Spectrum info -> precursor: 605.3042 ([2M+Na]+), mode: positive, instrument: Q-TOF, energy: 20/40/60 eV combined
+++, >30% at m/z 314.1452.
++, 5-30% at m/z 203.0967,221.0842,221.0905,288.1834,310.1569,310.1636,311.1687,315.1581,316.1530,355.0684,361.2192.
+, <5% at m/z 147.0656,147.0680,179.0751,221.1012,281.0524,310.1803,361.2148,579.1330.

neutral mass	291.1583
formula	C15H21N3O3
smiles	COCC1(C(N)=O)CCCN1C(=O)Cc1cccnc1C
